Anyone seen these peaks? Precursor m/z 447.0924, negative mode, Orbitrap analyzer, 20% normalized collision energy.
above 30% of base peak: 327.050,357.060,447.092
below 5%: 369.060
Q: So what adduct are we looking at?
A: [M-H]-
Q: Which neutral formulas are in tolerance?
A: C12H25ClF4N4O3S2 (+0.9 ppm), C17H28Cl2F2N2OS2 (+1.9 ppm), C21H20O11 (-2.0 ppm), C16H28ClF2N2O2PS2 (+2.3 ppm); 177 CHNOPSFCl formulas within 5 ppm
Q: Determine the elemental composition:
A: C21H20O11
Q: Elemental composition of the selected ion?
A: C21H19O11-
Q: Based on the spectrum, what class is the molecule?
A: Phenylpropanoids and polyketides > Flavonoids > Flavonoid glycosides
Q: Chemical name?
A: Orientin
Q: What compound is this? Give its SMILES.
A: O=c1cc(-c2ccc(O)c(O)c2)oc2c(C3OC(CO)C(O)C(O)C3O)c(O)cc(O)c12
